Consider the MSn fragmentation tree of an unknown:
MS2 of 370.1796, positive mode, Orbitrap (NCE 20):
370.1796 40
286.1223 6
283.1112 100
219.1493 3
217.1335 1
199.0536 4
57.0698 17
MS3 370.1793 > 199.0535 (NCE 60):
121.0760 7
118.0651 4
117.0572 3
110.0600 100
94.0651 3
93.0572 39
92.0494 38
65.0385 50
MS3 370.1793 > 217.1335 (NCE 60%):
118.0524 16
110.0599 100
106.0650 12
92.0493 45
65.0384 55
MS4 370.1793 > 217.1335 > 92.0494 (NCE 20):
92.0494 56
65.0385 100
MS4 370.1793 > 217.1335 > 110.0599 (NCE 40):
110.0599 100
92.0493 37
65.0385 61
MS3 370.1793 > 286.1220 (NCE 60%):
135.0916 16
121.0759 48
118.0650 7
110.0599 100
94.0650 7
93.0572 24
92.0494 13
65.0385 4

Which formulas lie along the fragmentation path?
C17H28N3O4S+ -(C9H17NO2)-> C8H11N2O2S+
C17H28N3O4S+ -(C4H11NO3S)-> C13H17N2O+ -(C7H11NO)-> C6H6N+
C17H28N3O4S+ -(C4H11NO3S)-> C13H17N2O+ -(C7H9N)-> C6H8NO+
C17H28N3O4S+ -(C5H8O)-> C12H20N3O3S+
Adduct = [M+H]+
Formula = C17H27N3O4S
Smiles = CC(C)(C)C(=O)N(CCS(=O)(=O)N1CCOCC1)Cc1ccccn1
